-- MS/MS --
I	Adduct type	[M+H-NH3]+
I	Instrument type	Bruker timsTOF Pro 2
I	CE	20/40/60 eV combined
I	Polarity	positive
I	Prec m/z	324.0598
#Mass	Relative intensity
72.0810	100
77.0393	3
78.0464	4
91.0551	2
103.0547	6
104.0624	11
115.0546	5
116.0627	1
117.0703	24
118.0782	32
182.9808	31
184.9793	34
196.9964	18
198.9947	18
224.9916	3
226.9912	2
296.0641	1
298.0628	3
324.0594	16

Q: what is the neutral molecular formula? C15H21BrN2O2
Name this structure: 3-(4-bromo-3-methylphenyl)-N-(carbamoylmethyl)-N-(propan-2-yl)propanamide
2D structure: c1cc(CCC(=O)N(CC(N)=O)C(C)C)cc(C)c1Br
